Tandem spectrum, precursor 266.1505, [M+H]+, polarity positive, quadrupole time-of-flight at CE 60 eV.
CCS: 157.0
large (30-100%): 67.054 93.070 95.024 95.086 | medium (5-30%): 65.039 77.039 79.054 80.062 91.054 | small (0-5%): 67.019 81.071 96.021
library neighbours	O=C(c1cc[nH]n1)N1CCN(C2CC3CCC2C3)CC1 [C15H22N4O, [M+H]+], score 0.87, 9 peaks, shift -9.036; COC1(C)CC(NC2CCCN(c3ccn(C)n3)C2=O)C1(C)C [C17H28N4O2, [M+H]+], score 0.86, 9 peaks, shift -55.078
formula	C13H19N3O3
fragments	95.086 C7H11+; 95.024 C4H3N2O+; 67.054 C5H7+
groups	ester; amide; methoxy; pyrazole
smiles	COC(=O)C1CCCCCC1NC(=O)c1cc[nH]n1
